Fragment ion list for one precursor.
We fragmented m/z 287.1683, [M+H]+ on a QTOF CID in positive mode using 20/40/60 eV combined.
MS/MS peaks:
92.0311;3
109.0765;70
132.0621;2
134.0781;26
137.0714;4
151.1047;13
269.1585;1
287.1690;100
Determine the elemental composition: C13H20F2N4O
What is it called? N-[1-(2,2-difluoroethyl)pyrrolidin-3-yl]-2-(3,5-dimethyl-1H-pyrazol-4-yl)acetamide
Suggested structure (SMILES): Cc1n[nH]c(C)c1CC(=O)NC1CCN(CC(F)F)C1
